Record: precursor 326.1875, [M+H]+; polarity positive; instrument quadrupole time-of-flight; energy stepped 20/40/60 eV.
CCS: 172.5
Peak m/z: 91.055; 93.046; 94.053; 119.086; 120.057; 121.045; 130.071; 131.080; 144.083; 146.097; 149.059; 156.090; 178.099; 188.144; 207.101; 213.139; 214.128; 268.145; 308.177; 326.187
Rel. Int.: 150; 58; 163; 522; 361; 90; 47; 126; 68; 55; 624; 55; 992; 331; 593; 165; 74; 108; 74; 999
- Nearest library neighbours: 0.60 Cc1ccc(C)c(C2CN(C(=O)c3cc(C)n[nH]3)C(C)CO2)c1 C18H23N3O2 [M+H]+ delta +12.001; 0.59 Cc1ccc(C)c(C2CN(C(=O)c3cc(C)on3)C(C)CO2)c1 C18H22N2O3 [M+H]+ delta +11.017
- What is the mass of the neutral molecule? 325.1790
- Which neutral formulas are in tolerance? C12H23N9S (+1.6 ppm), C19H23N3O2 (+3.7 ppm), C15H29ClFNO3 (-5.5 ppm); 26 CHNOPSFCl formulas within 10 ppm
- Candidate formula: C19H23N3O2
- Precursor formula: C19H24N3O2+
- For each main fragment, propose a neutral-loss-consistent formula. 207.101 C10H13N3O2+; 188.144 C13H18N+; 178.099 C9H12N3O+; 120.057 C6H6N3+; 119.086 C9H11+
- Which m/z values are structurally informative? 91.055 = benzyl/tropylium
- What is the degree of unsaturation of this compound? 10
- Top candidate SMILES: Cc1ccc(C)c(C2CN(C(=O)c3ccc(C)nn3)C(C)CO2)c1
